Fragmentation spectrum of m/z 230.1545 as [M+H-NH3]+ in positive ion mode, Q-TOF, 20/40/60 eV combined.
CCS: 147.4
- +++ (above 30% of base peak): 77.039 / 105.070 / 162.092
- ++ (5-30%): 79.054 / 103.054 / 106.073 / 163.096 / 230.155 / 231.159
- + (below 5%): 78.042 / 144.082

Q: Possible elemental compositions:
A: C15H22N2O (+2.3 ppm), C12H23FN2O2 (-2.4 ppm), C13H27O2P (-4.4 ppm), C14H27ClO (-5.2 ppm), C8H19FN8 (+8.5 ppm)
Q: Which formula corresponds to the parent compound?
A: C15H22N2O
Q: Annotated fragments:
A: 162.092 C10H12NO+, 105.070 C8H9+, 103.054 C8H7+, 79.054 C6H7+, 77.039 C6H5+
Q: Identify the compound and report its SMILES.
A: CN(CCc1ccccc1)C(=O)CC1(N)CCC1
